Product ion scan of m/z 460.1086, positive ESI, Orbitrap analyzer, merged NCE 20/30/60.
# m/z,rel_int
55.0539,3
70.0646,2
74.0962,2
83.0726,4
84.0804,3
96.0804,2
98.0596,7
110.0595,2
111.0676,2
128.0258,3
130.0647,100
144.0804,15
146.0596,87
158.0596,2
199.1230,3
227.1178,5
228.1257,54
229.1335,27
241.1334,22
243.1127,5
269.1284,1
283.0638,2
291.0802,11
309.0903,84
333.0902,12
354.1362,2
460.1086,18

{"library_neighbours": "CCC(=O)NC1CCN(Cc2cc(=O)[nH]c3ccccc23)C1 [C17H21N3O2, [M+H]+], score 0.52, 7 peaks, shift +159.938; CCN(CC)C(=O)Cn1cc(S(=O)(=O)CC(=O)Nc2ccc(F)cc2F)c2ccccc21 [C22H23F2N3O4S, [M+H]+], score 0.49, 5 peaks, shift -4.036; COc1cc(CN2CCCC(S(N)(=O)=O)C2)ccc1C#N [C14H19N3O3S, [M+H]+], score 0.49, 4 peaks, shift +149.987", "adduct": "[M+H]+", "candidate_formulas": "C22H22ClN3O4S (-1.4 ppm), C16H22F4N3O4PS (+1.8 ppm), C22H19ClFN3O5 (+3.5 ppm), C19H23Cl2F4NO3 (+4.8 ppm); 167 CHNOPSFCl formulas within 5 ppm", "formula": "C22H22ClN3O4S", "precursor_ion": "C22H23ClN3O4S+", "smiles": "O=C(CS(=O)(=O)c1cn(CC(=O)N2CCCC2)c2ccccc12)Nc1cccc(Cl)c1"}
